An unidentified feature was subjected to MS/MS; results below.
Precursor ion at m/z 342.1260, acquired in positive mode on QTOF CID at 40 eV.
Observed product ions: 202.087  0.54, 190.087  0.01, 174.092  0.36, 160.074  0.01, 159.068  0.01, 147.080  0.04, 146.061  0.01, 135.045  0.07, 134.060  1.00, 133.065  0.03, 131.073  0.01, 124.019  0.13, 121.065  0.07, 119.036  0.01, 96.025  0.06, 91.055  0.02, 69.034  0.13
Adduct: [M+H]+
Neutral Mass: 341.1176
Precursor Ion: C18H17FN3O3+
Fragments: 202.087 C12H12NO2+; 174.092 C11H12NO+; 134.060 C8H8NO+; 124.019 C6H3FNO+; 96.025 C5H3FN+
Formula: C18H16FN3O3
Rdbe: 12
Groups: amide, methoxy, benzene ring, pyridine, aryl fluoride
Smiles: COc1ccc(-c2nc(CCNC(=O)c3cncc(F)c3)co2)cc1
